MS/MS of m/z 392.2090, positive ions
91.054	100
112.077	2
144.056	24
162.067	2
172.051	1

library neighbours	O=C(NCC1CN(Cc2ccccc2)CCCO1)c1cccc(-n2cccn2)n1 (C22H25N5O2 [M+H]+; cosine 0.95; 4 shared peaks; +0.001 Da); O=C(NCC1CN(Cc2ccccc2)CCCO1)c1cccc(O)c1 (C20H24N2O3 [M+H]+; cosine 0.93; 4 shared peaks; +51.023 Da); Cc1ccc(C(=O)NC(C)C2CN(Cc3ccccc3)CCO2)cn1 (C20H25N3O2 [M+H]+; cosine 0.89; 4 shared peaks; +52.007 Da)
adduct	[M+H]+
candidate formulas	C10H28F2N9O3P (-0.9 ppm), C22H25N5O2 (+2.3 ppm), C14H29N7O4S (+4.0 ppm), C17H23F2N9 (-7.0 ppm); 63 CHNOPSFCl formulas within 10 ppm
formula	C22H25N5O2
fragments	144.056 C8H6N3+; 91.054 C7H7+
diagnostic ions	91.054 = benzyl/tropylium
name	N-[(4-benzyl-1,4-oxazepan-2-yl)methyl]-4-(1H-pyrazol-1-yl)pyridine-2-carboxamide
smiles	O=C(NCC1CN(Cc2ccccc2)CCCO1)c1cc(-n2cccn2)ccn1
instrument	Bruker timsTOF Pro 2
collision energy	60 eV
ccs	193.5
